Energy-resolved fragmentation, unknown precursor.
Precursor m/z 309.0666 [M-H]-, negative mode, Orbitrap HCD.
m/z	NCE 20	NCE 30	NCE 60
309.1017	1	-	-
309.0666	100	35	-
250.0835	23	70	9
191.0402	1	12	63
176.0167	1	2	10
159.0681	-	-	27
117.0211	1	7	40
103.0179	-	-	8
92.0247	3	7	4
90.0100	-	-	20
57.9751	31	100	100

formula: C13H10N8S
smiles: Cn1c(Sc2ncc(C#N)c(N)n2)nnc1-c1ccncc1
